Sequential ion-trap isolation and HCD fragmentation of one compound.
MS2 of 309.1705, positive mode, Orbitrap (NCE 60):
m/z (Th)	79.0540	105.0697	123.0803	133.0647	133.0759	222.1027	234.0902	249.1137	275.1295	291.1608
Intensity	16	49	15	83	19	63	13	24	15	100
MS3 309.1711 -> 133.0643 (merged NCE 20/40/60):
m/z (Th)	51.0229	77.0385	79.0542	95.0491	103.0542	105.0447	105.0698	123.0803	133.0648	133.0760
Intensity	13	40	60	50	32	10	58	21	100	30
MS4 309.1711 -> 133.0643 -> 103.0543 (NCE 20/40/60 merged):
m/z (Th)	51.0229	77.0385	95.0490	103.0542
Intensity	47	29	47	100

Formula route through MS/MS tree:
C18H21N4O+ -(C9H12N4)-> C9H9O+ -(CH2O)-> C8H7+
By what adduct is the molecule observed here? [M+H]+. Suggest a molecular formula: C18H20N4O. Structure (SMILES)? CC(C)c1nc2c(NC(=O)c3ccc(C)c(C)c3)cccn2n1. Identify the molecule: 3,4-DIMETHYL-N-[2-(PROPAN-2-YL)-[1,2,4]TRIAZOLO[1,5-A]PYRIDIN-8-YL]BENZAMIDE.
